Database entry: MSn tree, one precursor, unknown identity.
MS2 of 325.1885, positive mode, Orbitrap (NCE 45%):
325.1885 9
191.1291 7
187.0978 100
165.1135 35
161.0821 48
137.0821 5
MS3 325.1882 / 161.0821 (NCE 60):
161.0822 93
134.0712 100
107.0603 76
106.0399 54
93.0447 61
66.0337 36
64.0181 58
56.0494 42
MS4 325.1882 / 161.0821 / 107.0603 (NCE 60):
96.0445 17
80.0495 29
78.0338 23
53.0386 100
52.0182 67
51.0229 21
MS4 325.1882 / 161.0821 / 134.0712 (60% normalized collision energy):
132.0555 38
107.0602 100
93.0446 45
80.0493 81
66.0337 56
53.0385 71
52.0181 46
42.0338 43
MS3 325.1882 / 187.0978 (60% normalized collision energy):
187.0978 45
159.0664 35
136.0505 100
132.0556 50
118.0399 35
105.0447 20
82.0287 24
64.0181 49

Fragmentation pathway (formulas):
C16H21N8+, minus C8H12N4 gives C8H9N4+, minus C2H2N2 gives C6H7N2+
C16H21N8+, minus C8H12N4 gives C8H9N4+, minus CHN gives C7H8N3+
C16H21N8+, minus C6H10N4 gives C10H11N4+
- What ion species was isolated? [M+H]+
- Give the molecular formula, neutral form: C16H20N8
- Can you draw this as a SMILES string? CCNc1nccc(N2CCN(c3nccn4nccc34)CC2)n1
